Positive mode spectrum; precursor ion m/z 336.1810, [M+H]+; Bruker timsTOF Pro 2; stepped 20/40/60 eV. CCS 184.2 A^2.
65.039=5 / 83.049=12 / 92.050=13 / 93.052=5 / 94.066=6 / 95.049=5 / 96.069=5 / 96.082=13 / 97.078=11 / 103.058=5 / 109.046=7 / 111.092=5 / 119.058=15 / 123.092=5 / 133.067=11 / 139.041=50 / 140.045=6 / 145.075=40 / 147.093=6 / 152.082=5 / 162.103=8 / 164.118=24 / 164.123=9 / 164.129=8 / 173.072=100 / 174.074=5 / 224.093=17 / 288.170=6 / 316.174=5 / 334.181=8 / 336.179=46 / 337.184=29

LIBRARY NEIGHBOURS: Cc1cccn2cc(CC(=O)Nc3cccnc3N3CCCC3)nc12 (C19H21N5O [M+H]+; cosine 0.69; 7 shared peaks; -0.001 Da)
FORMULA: C19H21N5O
SMILES: Cc1cccn2cc(CC(=O)Nc3ccc(N4CCCC4)cn3)nc12
